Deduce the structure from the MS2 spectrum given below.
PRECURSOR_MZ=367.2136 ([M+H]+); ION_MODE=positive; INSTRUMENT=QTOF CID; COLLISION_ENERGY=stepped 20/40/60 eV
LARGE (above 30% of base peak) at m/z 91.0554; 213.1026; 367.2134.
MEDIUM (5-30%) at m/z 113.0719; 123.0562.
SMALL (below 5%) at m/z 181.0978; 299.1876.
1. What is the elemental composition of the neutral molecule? C21H26N4O2
2. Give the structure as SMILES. Cc1nn(Cc2ccccc2)c(C)c1C(=O)N1CCN(C(=O)C2CC2)CC1
